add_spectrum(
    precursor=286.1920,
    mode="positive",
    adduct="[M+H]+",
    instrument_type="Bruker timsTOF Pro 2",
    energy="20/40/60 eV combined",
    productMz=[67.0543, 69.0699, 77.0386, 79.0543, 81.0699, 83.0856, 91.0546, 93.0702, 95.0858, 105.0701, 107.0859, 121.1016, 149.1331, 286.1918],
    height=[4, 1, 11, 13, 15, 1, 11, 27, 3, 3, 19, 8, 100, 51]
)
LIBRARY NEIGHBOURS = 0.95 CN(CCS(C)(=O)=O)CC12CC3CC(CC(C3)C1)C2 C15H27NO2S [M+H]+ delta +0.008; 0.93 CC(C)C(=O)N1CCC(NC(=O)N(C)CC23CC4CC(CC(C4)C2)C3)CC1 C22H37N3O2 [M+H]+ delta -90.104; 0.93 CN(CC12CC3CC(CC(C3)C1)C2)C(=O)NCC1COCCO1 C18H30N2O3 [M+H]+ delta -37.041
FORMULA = C17H23N3O
PRECURSOR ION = C17H24N3O+
FRAGMENTS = 149.1331 C11H17+; 107.0859 C8H11+; 93.0702 C7H9+
RDBE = 8
SMILES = CN(CC12CC3CC(CC(C3)C1)C2)C(=O)c1cnccn1
